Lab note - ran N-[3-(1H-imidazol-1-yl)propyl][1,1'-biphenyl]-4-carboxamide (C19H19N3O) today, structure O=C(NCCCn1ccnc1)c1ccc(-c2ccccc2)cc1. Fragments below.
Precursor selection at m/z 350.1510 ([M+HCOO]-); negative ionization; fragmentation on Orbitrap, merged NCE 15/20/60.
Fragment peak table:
304.1456 = 999 C19H18N3O- / 67.0296 = 466 C3H3N2- / 44.9977 = 754
